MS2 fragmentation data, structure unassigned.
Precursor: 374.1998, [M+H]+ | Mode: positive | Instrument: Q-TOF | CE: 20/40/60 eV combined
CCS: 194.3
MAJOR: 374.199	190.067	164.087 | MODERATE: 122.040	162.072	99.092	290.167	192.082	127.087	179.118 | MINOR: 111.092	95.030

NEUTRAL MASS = 373.1914
PRECURSOR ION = C19H25FN5O2+
FRAGMENTS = 190.067 C11H9FNO+, 164.087 C10H11FN+, 162.072 C10H9FN+, 122.040 C7H5FN+, 99.092 C5H11N2+
FORMULA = C19H24FN5O2
RDBE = 10
GROUPS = amide, tertiary amine, aniline nitrogen, benzene ring, piperazine, pyrrolidine, aryl fluoride
SMILES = Cc1noc(CN2CCN(C(=O)C3CCN(c4ccccc4F)C3)CC2)n1
